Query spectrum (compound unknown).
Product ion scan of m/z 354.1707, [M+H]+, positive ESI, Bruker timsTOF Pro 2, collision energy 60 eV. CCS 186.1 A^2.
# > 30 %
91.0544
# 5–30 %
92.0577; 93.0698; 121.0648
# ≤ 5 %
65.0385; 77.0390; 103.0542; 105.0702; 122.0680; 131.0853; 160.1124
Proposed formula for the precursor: C21H24NO4+. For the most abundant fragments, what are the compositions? 121.0648 C8H9O+; 93.0698 C7H9+; 91.0544 C7H7+; 65.0385 C5H5+. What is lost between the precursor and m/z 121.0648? C13H15NO3. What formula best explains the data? C21H23NO4. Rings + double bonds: 11. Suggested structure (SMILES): c1(CC(=O)N2CCC(C(=O)O)(c3ccccc3)CC2)ccccc1OC.
